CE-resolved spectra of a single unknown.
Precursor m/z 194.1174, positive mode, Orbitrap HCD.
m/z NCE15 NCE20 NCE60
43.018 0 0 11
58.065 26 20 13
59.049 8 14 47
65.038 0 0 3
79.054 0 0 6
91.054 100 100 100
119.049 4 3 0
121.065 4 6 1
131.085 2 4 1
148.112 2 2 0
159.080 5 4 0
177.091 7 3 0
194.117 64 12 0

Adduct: [M+H]+
Fragments: 91.054 C7H7+; 59.049 C3H7O+; 58.065 C3H8N+; 43.018 C2H3O+
Formula: C11H15NO2
Smiles: CC(C)(C(=O)O)C(N)c1ccccc1
